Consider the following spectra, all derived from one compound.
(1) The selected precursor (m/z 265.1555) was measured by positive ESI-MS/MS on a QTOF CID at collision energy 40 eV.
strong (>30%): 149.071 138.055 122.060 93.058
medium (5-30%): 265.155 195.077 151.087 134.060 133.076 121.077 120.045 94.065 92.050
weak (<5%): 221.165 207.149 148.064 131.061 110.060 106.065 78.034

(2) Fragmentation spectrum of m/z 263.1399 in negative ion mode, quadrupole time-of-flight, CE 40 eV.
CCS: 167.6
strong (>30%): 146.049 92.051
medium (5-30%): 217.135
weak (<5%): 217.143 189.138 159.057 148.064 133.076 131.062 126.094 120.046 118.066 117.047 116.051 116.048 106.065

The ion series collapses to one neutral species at 264.1482 from 265.1555 as [M+H]+; 264.1472 from 263.1399 as [M-H]-.
Formula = C14H20N2O3
Fragments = from the [M+H]+ precursor, 149.071 C8H9N2O+; 138.055 C7H8NO2+; 122.060 C7H8NO+; 94.065 C6H8N+; 93.058 C6H7N+
Smiles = Cc1ccc(C(=O)N(CC(=O)O)CC(C)(C)C)cn1
